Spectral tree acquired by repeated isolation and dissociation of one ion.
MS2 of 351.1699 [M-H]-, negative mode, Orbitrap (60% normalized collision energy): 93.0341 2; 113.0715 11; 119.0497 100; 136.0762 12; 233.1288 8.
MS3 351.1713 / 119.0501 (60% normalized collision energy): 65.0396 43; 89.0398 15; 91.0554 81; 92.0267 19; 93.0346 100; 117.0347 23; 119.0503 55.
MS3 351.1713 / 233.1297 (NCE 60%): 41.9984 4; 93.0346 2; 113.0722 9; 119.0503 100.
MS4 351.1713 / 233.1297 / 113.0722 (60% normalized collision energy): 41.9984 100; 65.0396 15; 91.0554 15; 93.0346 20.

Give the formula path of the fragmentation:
C21H23N2O3-, minus C13H16N2O2 gives C8H7O-
C21H23N2O3-, minus C8H6O gives C13H17N2O2-, minus C8H8O gives C5H9N2O-
1. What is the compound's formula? C21H24N2O3
2. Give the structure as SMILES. CC(NC(=O)C1CCCN1C(=O)Cc1ccccc1)c1cccc(O)c1
